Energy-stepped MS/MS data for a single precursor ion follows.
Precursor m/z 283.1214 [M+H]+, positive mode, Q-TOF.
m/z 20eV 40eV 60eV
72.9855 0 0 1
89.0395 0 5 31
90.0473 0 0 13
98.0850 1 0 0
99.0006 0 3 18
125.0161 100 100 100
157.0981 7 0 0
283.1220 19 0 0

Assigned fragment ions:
125.0161 C7H6Cl+; 90.0473 C7H6+; 89.0395 C7H5+
Which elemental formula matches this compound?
C14H19ClN2O2
Give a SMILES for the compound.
c1(Cl)ccccc1COCC(=O)N1CCNCC1C
Putative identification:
2-[(2-chlorophenyl)methoxy]-1-(2-methylpiperazin-1-yl)ethan-1-one
